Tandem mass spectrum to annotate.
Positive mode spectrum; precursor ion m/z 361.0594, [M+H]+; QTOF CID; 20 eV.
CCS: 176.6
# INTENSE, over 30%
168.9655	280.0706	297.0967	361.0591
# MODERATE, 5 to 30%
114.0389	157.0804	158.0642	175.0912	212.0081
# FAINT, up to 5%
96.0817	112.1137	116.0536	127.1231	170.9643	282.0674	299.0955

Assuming [M+H]+, subtracting the adduct gives 361.0594 - 1.0073 = 360.0521 Da for the neutral.
Elemental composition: C14H21BrN2O2S, +3.9 ppm, RDBE 5.
Peak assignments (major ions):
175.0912 C7H15N2OS+, loss of C7H7BrO
168.9655 C7H6Br+, loss of C7H16N2O2S
158.0642 C7H12NOS+, loss of C7H10BrNO
157.0804 C7H13N2S+, loss of C7H9BrO2
114.0389 C5H8NS+, loss of C9H14BrNO2
Fragment-to-structure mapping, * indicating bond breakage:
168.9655 *Cc1ccc(Br)cc1
Answer: 1-{1-[(4-bromophenyl)methanesulfonyl]piperidin-3-yl}ethan-1-amine; C14H21BrN2O2S; CC(N)C1CCCN(S(=O)(=O)Cc2ccc(Br)cc2)C1
